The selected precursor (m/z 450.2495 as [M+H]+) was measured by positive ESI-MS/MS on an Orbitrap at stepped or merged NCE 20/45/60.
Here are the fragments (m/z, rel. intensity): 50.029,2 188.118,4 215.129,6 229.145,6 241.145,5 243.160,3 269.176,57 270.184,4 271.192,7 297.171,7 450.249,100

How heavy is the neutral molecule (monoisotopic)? 449.2427
Precursor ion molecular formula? C25H32N5O3+
Interpreted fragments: 297.171 C17H21N4O+; 271.192 C16H23N4+; 269.176 C16H21N4+; 229.145 C13H17N4+; 215.129 C12H15N4+
Fragment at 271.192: C16H23N4+
For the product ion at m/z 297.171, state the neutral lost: C8H11NO2
What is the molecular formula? C25H31N5O3
In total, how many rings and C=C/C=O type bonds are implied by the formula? 13
Substructures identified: amide, methoxy, benzene ring, pyridine, piperidine
Compound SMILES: CCc1nc2cc(N3CCCC(C(=O)Nc4ccc(OC)cc4OC)C3)cnc2nc1CC
Compound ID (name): 1-{2,3-DIETHYLPYRIDO[2,3-B]PYRAZIN-7-YL}-N-(2,4-DIMETHOXYPHENYL)PIPERIDINE-3-CARBOXAMIDE
